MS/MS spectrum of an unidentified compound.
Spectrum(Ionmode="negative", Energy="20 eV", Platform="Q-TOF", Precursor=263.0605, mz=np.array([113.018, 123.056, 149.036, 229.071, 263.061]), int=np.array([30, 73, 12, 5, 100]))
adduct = [M-H]-
neutral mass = 264.0681
precursor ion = C11H11N4O2S-
fragments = 149.036 C7H5N2O2-; 123.056 C6H7N2O-; 113.018 C4H5N2S-
formula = C11H12N4O2S
rdbe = 8
groups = amide, thiazole
smiles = Cc1csc(NC(=O)c2c(C)c(C)n[nH]c2=O)n1
name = 5,6-dimethyl-N-(4-methyl-1,3-thiazol-2-yl)-3-oxo-2,3-dihydropyridazine-4-carboxamide
